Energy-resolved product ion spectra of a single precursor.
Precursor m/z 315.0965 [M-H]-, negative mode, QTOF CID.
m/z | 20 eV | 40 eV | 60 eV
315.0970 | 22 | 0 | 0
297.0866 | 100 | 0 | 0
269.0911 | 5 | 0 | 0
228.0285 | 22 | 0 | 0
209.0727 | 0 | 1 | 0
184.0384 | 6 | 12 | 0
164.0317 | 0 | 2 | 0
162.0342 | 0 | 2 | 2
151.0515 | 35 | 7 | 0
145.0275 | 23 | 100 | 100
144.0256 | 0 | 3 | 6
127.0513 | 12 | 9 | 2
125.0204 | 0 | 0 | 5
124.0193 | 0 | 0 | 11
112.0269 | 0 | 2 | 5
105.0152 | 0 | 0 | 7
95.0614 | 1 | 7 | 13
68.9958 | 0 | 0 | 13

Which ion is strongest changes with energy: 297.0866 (C14H12F3N2O2-) at the low end, 145.0275 (C7H4F3-) at the high end.
{"formula": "C14H15F3N2O3", "smiles": "CC1(O)CN(C(=O)CNC(=O)c2ccccc2C(F)(F)F)C1"}
